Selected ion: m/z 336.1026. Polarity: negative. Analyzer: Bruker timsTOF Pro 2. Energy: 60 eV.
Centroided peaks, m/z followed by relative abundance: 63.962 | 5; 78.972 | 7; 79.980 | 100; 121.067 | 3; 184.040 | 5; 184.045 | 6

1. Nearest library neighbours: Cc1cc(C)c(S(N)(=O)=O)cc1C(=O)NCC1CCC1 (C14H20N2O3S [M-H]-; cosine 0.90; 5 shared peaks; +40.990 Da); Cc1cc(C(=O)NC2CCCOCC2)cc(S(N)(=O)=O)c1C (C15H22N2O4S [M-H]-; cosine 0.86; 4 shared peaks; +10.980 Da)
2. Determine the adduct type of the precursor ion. [M-H]-
3. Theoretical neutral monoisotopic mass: 337.1096
4. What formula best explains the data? C15H19N3O4S
5. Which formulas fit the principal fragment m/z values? 184.045 C8H10NO2S-, 79.980 H2NO2S-, 78.972 HNO2S-, 63.962 O2S-
6. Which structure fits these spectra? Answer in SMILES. CCc1cc(CNS(=O)(=O)c2cc(C(=O)O)cc(C)c2C)[nH]n1
